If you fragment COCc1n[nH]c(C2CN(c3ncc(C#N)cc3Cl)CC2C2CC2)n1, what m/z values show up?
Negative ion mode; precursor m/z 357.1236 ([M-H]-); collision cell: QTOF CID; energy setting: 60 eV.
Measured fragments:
- Abundant [30-100%]: 94.041 [C4H4N3-], 95.049, 116.025 [C6H2N3-], 119.059, 125.058, 132.082, 142.040 [C8H4N3-], 152.002 [C6H3ClN3-], 162.105, 192.115 [C10H14N3O-]
- Less abundant [5-30%]: 106.068 [C7H8N-], 131.063, 136.088 [C7H10N3-], 158.071 [C9H8N3-], 160.090, 161.099, 167.035, 193.050, 206.060, 279.107
CCS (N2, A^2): 199.7
